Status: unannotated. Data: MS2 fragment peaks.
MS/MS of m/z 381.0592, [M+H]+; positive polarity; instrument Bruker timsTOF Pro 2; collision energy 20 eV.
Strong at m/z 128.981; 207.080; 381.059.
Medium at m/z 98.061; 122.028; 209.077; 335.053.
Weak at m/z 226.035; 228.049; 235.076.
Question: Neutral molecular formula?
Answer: C13H17FN2O6S2
Question: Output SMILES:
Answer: CS(=O)(=O)N(CC(=O)O)CC1CN(C(=O)c2ccc(F)s2)CCO1
